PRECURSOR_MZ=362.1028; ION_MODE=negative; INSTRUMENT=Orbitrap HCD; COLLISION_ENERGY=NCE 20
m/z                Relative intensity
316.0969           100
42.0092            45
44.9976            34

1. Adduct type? [M+HCOO]-
2. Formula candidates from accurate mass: C12H19N3O5S (+0.2 ppm), C15H16ClN5O (+0.8 ppm), C15H24ClNS2 (+2.3 ppm); 27 CHNOPSFCl formulas within 5 ppm
3. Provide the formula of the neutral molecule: C15H16ClN5O
4. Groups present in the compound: benzene ring; furan; aryl chloride
5. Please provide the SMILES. CCCn1nnnc1NCc1ccc(-c2ccccc2Cl)o1
